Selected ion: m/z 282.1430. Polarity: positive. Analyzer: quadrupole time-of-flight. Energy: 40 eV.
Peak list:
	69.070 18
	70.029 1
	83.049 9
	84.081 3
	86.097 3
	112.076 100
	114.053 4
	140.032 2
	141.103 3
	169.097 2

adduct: [M+H]+
formula: C11H18F3N3O2
rdbe: 3
name: N-methyl-2-[(3-methylpyrrolidine-1-carbonyl)amino]-N-(2,2,2-trifluoroethyl)acetamide
smiles: CC1CCN(C(=O)NCC(=O)N(C)CC(F)(F)F)C1
